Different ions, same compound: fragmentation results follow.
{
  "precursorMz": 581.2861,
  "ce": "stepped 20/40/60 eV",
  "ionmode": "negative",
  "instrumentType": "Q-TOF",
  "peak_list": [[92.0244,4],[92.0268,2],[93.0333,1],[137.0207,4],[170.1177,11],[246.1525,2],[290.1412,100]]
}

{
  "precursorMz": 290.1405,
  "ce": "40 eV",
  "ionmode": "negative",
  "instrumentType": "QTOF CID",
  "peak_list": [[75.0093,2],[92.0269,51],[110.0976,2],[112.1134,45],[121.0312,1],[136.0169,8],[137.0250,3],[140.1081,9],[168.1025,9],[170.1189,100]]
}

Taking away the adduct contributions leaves 291.1467 from 581.2861 as [2M-H]-, 291.1478 from 290.1405 as [M-H]-.
Question: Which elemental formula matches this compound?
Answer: C16H21NO4
Question: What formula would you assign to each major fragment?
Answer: from the [M-H]- precursor, 170.1189 C9H16NO2-; 168.1025 C9H14NO2-; 140.1081 C8H14NO-; 112.1134 C7H14N-; 92.0269 C6H4O-
Question: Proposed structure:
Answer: CC1CCCCC1NC(=O)COC(=O)c1ccc(O)cc1
